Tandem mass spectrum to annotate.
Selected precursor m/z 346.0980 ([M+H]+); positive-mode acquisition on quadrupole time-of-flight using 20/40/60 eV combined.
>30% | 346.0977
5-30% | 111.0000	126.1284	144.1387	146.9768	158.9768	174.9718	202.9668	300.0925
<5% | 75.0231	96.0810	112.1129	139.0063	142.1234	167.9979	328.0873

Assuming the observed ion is [M+H]+, M is 346.0980 - 1.0073 = 345.0907 Da.
10 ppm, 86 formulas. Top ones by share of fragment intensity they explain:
C10H18F2N3O6P +1.7 ppm, 93%
C16H21Cl2NO3 +2.5 ppm, 97%
C15H21ClNO4P +3.0 ppm, 97%
Coverage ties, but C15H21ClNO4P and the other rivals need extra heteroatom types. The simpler C16H21Cl2NO3 is right (+2.5 ppm; RDBE 6).
Fragment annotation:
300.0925 C15H20Cl2NO+, loss of formic acid (or H2O + CO) (CH2O2)
202.9668 C8H5Cl2O2+, loss of C8H17NO
174.9718 C7H5Cl2O+, loss of C9H17NO2
158.9768 C7H5Cl2+, loss of C9H17NO3
146.9768 C6H5Cl2+, loss of C10H17NO3
144.1387 C8H18NO+, loss of C8H4Cl2O2
126.1284 C8H16N+, loss of C8H6Cl2O3
111.0000 C6H4Cl+, loss of C10H18ClNO3
Structural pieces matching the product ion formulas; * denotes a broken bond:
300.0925 *C(c1ccc(Cl)c(Cl)c1)N1CCC(CO)(CCC)C1
202.9668 *C(C(=O)O)c1ccc(Cl)c(Cl)c1
158.9768 *C(*)c1ccc(Cl)c(Cl)c1
146.9768 *c1ccc(Cl)c(Cl)c1
What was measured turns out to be CCCC1(CO)CCN(C(C(=O)O)c2ccc(Cl)c(Cl)c2)C1, i.e. C16H21Cl2NO3.
